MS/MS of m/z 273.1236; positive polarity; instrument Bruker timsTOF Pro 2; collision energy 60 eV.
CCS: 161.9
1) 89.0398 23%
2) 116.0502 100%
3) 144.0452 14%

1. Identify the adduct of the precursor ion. [M+H]+
2. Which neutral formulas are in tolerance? C15H16N2O3 (+0.8 ppm), C8H22ClN4O2P (-2.1 ppm), C12H20ClF3O (+3.1 ppm), C14H21ClO3 (-5.9 ppm); 28 CHNOPSFCl formulas within 10 ppm
3. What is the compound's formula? C15H16N2O3
4. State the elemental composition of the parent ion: C15H17N2O3+
5. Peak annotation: 144.0452 C9H6NO+; 116.0502 C8H6N+
6. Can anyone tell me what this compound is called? 2-[1-(1H-indole-5-carbonyl)pyrrolidin-2-yl]acetic acid
7. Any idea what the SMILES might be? O=C(O)CC1CCCN1C(=O)c1ccc2[nH]ccc2c1
